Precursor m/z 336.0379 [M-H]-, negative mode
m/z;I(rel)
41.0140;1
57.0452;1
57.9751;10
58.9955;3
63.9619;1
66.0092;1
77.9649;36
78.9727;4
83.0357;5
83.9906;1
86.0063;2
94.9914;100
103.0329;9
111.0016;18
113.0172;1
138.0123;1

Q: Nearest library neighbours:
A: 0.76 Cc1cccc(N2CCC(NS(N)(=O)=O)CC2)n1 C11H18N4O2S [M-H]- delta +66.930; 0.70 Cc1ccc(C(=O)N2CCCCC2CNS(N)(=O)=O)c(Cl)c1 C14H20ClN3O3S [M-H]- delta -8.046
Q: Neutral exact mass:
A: 337.0449
Q: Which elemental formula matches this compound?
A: C8H15N7O2S3
Q: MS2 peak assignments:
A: 111.0016 C4H3N2S-; 103.0329 C3H7N2S-; 78.9727 HNO2S-; 77.9649 NO2S-; 58.9955 C2H3S-
Q: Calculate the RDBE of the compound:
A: 5
Q: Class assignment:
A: Azoles / Thiazoles
Q: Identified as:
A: famotidine
Q: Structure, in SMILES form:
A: NC(N)=Nc1nc(CSCCC(N)=NS(N)(=O)=O)cs1
Q: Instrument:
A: Orbitrap ID-X
Q: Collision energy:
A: 60% (normalized)
